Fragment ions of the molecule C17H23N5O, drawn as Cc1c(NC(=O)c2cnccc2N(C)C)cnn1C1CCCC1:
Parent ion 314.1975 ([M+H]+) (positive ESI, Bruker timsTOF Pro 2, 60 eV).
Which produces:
M/Z  Intensity %
78.0336  10
79.0415  31
80.0494  17
92.0496  6
94.0651  9
106.0531  5
107.0608  100
110.0715  23
119.0605  15
121.0763  38
123.0921  36
124.0508  9
133.0760  6
135.0556  10
137.0711  12
139.0869  28
149.0714  33
246.1342  8
Collision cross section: 177.9
